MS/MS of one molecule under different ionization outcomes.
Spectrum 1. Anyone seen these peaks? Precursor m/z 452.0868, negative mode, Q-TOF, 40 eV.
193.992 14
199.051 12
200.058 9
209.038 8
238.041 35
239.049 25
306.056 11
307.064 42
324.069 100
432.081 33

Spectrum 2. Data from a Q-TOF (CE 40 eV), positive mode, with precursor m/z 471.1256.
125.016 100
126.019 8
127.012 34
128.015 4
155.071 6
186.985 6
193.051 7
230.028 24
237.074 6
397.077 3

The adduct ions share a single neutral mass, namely 453.0941 from 452.0868 as [M-H]-, 453.0918 from 471.1256 as [M+NH4]+.
Formula	C20H21ClFN3O4S
Fragments	from the [M-H]- precursor, 432.081 C20H19ClN3O4S-; 307.064 C18H12ClN2O-; 306.056 C13H12N3O4S-; 199.051 C11H7N2O2-; 193.992 C8H4NO3S-
Smiles	CCNS(=O)(=O)c1ccc(F)c(C(=O)N2CCN(Cc3cccc(Cl)c3)C(=O)C2)c1
